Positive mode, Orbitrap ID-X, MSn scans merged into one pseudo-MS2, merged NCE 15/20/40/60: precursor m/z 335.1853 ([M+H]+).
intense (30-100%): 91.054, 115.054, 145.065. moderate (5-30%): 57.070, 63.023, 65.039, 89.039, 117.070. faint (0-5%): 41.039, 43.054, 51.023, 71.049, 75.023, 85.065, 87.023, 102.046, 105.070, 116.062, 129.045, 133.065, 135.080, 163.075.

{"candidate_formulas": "C19H26O5 (0.0 ppm), C10H20F2N10O (-2.8 ppm), C14H26F4O4 (+3.9 ppm), C20H27FOS (+4.1 ppm), C12H23FN6O4 (+4.6 ppm); 17 CHNOPSFCl formulas within 5 ppm", "formula": "C19H26O5", "fragments": "145.065 C10H9O+, 115.054 C9H7+, 91.054 C7H7+", "class": "Benzenoids > Phenol esters", "groups": "ester; benzene ring; epoxide", "smiles": "CCC(C)C(=O)Oc1cc(C)ccc1C1(COC(=O)C(C)C)CO1"}
